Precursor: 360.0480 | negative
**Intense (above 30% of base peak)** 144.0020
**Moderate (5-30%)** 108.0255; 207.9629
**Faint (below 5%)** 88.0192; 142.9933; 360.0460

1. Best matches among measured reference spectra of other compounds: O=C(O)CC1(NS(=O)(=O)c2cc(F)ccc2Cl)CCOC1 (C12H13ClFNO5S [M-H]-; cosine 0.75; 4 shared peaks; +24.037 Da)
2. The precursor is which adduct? [M-H]-
3. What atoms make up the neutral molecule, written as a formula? C15H17ClFNO4S
4. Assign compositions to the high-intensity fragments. 144.0020 C6H4ClFN-, 108.0255 C6H3FN-, 88.0192 C6H2N-
5. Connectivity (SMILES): CCOC(=O)C1=CCCCC1S(=O)(=O)Nc1ccc(F)cc1Cl
6. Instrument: Orbitrap ID-X, MSn scans merged into one pseudo-MS2
7. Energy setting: NCE 15/20/40/60 merged
